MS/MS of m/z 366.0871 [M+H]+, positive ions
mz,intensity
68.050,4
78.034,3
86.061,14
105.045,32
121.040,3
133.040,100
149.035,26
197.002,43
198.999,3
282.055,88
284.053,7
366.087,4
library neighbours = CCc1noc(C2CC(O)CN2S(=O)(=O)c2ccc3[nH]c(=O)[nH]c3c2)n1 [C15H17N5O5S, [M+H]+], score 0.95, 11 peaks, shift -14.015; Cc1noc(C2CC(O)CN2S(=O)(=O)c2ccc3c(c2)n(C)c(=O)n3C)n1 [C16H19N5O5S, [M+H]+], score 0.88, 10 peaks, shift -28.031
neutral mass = 365.0794
formula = C14H15N5O5S
fragments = 282.055 C11H12N3O4S+; 197.002 C7H5N2O3S+; 133.040 C7H5N2O+
smiles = Cc1noc(C2CC(O)CN2S(=O)(=O)c2ccc3[nH]c(=O)[nH]c3c2)n1
instrument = Bruker timsTOF Pro 2
collision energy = 20/40/60 eV combined
ccs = 183.5
